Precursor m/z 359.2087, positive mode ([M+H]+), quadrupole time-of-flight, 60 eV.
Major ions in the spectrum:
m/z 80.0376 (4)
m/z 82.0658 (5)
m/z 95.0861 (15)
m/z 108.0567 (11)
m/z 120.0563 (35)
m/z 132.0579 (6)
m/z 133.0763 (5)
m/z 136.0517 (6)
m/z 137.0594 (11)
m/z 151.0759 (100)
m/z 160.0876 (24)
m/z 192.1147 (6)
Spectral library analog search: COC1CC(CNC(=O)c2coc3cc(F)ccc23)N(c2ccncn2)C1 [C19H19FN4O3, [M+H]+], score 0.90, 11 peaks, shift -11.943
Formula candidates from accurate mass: C19H26N4O3 (+2.6 ppm), C19H34O2S2 (+3.9 ppm), C16H30ClF3N2O (+4.3 ppm), C14H32F2N4S2 (-6.2 ppm); 43 CHNOPSFCl formulas within 10 ppm
Provide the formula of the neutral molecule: C19H26N4O3
Loss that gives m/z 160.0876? C10H17NO3
Structure, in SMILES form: CCc1cc(C(=O)NCC2CC(OC)CN2c2ccncn2)oc1CC
